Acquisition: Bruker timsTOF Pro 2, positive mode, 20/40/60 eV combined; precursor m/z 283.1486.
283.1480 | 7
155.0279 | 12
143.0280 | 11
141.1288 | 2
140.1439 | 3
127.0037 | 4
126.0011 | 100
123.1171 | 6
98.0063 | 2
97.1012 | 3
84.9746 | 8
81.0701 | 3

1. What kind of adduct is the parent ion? [M+H]+
2. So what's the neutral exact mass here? 282.1402
3. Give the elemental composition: C14H22N2O2S
4. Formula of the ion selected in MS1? C14H23N2O2S+
5. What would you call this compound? N-{[(2S,3R)-2-tert-butyloxolan-3-yl]methyl}-3-methyl-1,2-thiazole-4-carboxamide
6. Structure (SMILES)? Cc1nscc1C(=O)NCC1CCOC1C(C)(C)C
